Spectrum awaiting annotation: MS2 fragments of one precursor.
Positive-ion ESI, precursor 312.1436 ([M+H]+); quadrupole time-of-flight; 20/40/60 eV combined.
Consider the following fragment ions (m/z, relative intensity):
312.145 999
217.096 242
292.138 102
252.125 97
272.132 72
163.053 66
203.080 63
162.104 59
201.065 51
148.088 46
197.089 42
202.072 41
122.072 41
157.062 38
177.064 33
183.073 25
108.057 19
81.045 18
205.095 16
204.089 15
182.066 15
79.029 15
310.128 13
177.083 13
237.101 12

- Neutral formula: C14H16F3N5
- Structural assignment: Cn1cc(C(F)(F)F)nc1C1CCCN(c2cnccn2)C1
